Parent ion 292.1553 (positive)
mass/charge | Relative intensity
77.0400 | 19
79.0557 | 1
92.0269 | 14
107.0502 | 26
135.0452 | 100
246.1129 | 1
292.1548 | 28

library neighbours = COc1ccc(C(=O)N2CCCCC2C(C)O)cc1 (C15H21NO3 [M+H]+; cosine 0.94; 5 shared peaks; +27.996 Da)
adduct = [M+H]+
candidate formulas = C16H21NO4 (+3.3 ppm), C16H22ClN3 (-7.6 ppm), C17H22FNS (+8.0 ppm); 18 CHNOPSFCl formulas within 10 ppm
formula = C16H21NO4
diagnostic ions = 135.0452 = methylenedioxybenzyl or methoxybenzoyl, 77.0400 = phenyl
smiles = CCOC(=O)C1CCN(C(=O)c2cccc(OC)c2)CC1
instrument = Bruker timsTOF Pro 2
collision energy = stepped 20/40/60 eV
ccs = 171.2
